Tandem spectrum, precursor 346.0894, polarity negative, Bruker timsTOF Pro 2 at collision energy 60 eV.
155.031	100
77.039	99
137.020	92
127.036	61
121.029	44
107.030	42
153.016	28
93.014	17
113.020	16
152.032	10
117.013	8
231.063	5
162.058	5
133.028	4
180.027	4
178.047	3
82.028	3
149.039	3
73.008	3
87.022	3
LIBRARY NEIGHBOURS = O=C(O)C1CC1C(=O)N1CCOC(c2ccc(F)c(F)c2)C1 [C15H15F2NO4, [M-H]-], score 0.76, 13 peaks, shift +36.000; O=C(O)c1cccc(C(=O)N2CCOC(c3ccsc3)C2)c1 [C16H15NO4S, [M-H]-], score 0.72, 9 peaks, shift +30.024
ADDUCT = [M-H]-
FORMULA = C18H15F2NO4
FRAGMENTS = 137.020 C8H3F2-, 127.036 C7H5F2-, 77.039 C6H5-
GROUPS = carboxylic acid; amide; benzene ring; morpholine; aryl fluoride
SMILES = O=C(O)c1cccc(C(=O)N2CCOC(c3ccc(F)c(F)c3)C2)c1
